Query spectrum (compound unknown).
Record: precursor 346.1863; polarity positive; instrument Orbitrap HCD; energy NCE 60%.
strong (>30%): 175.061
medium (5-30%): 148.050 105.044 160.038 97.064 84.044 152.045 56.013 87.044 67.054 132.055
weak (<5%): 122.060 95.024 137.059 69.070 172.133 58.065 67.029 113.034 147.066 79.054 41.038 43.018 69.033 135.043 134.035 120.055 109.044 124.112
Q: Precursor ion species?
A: [M+H]+
Q: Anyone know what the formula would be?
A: C17H23N5O3
Q: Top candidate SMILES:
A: Cc1cc2nccc(NC(=O)N3CC(C)OC4(CCOCC4)C3)n2n1
